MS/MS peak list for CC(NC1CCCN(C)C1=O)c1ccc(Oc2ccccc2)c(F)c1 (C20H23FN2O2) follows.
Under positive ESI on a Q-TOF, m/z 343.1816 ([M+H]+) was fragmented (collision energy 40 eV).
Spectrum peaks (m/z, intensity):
Abundant | 215.087 [C14H12FO+]
Less abundant | 84.080 [C5H10N+],93.034 [C6H5O+],122.053 [C8H7F+],129.103 [C6H13N2O+],159.061 [C11H8F+],187.092 [C13H12F+]
CCS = 188.5
